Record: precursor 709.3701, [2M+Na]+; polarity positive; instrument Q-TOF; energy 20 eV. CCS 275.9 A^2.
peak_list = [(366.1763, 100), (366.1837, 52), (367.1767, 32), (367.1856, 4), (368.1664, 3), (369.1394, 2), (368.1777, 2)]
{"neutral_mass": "343.1896", "formula": "C19H25N3O3", "precursor_ion": "C38H50N6NaO6+"}
